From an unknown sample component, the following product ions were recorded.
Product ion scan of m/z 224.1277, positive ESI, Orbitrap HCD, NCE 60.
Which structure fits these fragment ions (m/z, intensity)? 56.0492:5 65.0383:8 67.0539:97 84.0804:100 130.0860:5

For [M+H]+ the neutral molecule weighs 224.1277 - 1.0073 = 223.1204.
How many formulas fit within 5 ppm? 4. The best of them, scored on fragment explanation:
C10H19F2NS -0.9 ppm, 94%
C12H17NO3 -1.9 ppm, 100%
C7H18ClN5O +2.0 ppm, 49%
C6H18N5O2P +2.7 ppm, 96%
Taking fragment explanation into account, C12H17NO3 ranks highest (-1.9 ppm; RDBE 5).
Subformula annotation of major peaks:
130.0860 C6H12NO2+, loss of C6H6O
84.0804 C5H10N+, loss of C7H8O3; tetrahydropyridinium (piperidine type)
67.0539 C5H7+, loss of C7H11NO3
65.0383 C5H5+, loss of C7H13NO3
56.0492 C3H6N+, loss of C9H12O3
Fragmentation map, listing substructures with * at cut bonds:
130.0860 *N1CCCCC1C(=O)O
84.0804 *C1CCCCN1*
67.0539 *C1CC=CC1
65.0383 *C1CC=CC1
The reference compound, O=C(O)C1CCCCN1C(=O)C1CC=CC1, has the formula C12H17NO3.
